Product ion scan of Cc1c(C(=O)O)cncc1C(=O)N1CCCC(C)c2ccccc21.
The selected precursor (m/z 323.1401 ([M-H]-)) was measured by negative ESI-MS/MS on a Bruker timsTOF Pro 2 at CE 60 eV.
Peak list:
92.0512 100 C6H6N-
118.0291 18 C7H4NO-
130.0667 60 C9H8N-
156.0817 18 C11H10N-
158.0968 17 C11H12N-
166.0656 22
192.0813 17
220.0639 18 C14H8N2O-
CCS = 183.5
